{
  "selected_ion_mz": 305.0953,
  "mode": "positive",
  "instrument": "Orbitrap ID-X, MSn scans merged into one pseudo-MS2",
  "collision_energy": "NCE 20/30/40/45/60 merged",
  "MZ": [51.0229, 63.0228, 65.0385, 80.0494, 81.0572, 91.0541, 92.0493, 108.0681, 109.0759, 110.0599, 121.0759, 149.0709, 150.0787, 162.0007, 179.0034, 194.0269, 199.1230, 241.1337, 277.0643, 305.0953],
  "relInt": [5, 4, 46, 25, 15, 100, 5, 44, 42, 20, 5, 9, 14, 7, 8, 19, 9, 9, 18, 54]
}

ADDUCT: [M+H]+
NEUTRAL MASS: 304.0882
PRECURSOR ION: C15H17N2O3S+
FRAGMENTS: 109.0759 C6H9N2+; 108.0681 C6H8N2+; 91.0541 C7H7+
DIAGNOSTIC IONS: 91.0541 = benzyl/tropylium
FORMULA: C15H16N2O3S
RDBE: 9
GROUPS: amide, sulfone, benzene ring, pyridine
SMILES: Cc1ccnc(NC(=O)CS(=O)(=O)Cc2ccccc2)c1
